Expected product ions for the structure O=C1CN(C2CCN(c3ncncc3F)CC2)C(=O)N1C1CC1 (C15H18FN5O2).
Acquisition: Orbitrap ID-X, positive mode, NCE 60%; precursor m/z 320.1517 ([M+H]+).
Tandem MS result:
55.0540 4 C4H7+
67.0539 8 C5H7+
68.0491 31 C4H6N+
114.0458 4 C4H5FN3+
126.0458 100 C5H5FN3+
152.0615 18 C7H7FN3+
179.0814 22 C9H11N2O2+
180.0930 13 C9H11FN3+
207.1128 2 C11H15N2O2+
